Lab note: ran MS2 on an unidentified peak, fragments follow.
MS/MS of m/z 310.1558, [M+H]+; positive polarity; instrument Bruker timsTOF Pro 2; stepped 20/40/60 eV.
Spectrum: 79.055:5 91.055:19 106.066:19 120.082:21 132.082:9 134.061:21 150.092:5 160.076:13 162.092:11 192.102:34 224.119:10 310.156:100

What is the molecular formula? C18H19N3O2. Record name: N-{3-[(1H-1,3-benzodiazol-1-yl)methyl]phenyl}-3-methoxypropanamide. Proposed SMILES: COCCC(=O)Nc1cccc(Cn2cnc3ccccc32)c1.
